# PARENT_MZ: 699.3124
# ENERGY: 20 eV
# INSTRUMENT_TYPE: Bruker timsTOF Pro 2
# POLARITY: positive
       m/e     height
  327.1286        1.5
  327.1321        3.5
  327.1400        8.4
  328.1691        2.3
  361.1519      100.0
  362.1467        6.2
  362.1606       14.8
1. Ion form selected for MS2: [2M+Na]+
2. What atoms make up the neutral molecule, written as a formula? C20H22N2O3
3. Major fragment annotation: 361.1519 C20H22N2NaO3+
4. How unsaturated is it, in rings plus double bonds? 11
